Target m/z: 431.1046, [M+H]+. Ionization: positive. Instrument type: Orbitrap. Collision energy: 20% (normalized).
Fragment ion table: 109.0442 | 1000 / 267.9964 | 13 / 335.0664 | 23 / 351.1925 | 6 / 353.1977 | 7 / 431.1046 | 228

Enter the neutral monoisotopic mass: 430.0974
Which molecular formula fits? C19H18F4N2O3S
Can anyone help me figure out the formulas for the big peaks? 109.0442 C7H6F+
Substructure-indicative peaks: 109.0442 = fluorobenzyl
Assigned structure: c1cc(C(F)(F)F)cc(S(=O)(=O)NCC2CC(=O)N(Cc3ccc(F)cc3)C2)c1
